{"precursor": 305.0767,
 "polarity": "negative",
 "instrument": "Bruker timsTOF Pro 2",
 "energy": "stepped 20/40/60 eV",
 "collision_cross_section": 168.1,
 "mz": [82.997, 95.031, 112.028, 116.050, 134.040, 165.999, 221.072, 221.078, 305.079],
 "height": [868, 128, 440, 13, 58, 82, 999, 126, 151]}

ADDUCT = [M-H]-
CANDIDATE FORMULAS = C15H15FN2O2S (+0.5 ppm), C8H18ClF2N4O2P (+5.2 ppm), C15H10N6O2 (-8.3 ppm); 64 CHNOPSFCl formulas within 10 ppm
FORMULA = C15H15FN2O2S
GROUPS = amide, benzene ring, thiophene, aryl fluoride
SMILES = CN(Cc1ccc(F)cc1)C(=O)CNC(=O)c1cccs1
